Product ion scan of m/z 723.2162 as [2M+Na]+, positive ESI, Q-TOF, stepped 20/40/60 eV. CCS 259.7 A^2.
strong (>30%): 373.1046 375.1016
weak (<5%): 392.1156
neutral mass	350.1146
formula	C16H19ClN4O3
precursor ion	C32H38Cl2N8NaO6+
